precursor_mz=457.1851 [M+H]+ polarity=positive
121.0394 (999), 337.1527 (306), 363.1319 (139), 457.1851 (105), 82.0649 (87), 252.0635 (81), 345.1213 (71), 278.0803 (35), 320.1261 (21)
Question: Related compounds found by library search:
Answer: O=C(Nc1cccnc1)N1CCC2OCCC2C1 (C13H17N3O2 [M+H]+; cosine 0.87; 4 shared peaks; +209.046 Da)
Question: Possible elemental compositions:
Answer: C11H31ClF2N10OS2 (-0.5 ppm), C19H26F6N4S (-0.9 ppm), C24H23F3N4O2 (+1.1 ppm), C14H29F5N6OS2 (+3.0 ppm); 120 CHNOPSFCl formulas within 5 ppm
Question: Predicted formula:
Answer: C24H23F3N4O2
Question: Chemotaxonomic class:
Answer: Benzylpiperidines
Question: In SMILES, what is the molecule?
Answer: O=C(Nc1cccnc1)N1CCC(Cc2cccc(Oc3ccc(C(F)(F)F)cn3)c2)CC1
Question: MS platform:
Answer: Orbitrap ID-X
Question: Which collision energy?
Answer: merged NCE 20/30/60
